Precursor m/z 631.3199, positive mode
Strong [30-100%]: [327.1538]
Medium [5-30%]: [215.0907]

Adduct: [2M+Na]+
Formula: C14H20N6O2
Smiles: CCCc1noc(CN2CCN(c3cnn(C)c3)C(=O)C2)n1
Instrument: Bruker timsTOF Pro 2
Collision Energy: stepped 20/40/60 eV
Ccs: 241.5
